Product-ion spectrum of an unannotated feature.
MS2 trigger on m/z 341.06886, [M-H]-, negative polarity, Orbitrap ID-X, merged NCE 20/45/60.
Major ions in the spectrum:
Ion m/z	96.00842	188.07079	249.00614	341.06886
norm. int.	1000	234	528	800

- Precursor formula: C18H14ClN2O3-
- Annotated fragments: 249.00614 C11H6ClN2O3-; 188.07079 C11H10NO2-; 96.00842 C4H2NO2-
- Which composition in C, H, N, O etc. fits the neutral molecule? C18H15ClN2O3
- Count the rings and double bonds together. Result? 12
- Deduced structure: O=C(NN1C(=O)C2C3C=CC(C4CC34)C2C1=O)c1ccc(Cl)cc1
